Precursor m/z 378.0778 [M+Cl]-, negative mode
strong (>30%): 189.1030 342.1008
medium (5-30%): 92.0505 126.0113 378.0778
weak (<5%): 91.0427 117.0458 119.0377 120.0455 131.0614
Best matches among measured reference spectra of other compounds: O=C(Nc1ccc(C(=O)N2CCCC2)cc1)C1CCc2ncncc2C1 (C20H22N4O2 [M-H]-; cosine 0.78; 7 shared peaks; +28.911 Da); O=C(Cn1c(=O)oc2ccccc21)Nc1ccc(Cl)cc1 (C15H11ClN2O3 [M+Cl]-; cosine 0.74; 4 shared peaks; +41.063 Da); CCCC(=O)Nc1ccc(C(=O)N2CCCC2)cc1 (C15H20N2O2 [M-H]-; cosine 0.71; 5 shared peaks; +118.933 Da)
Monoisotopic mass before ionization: 343.1088
Possible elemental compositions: C9H19F5N3O3P (-0.1 ppm), C8H16ClF2N9O2 (+0.1 ppm), C18H18ClN3O2 (-1.0 ppm), C10H15FN9O2P (+4.0 ppm); 32 CHNOPSFCl formulas within 5 ppm
Anyone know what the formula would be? C18H18ClN3O2
RDBE: 11
Putative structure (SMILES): O=C(Nc1ccc(C(=O)N2CCCC2)cc1)Nc1cccc(Cl)c1
Compound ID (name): N-(3-chlorophenyl)-N'-[4-(1-pyrrolidinylcarbonyl)phenyl]urea
Which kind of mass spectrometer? Orbitrap ID-X, MSn scans merged into one pseudo-MS2
Collision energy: stepped or merged NCE 15/20/40/60
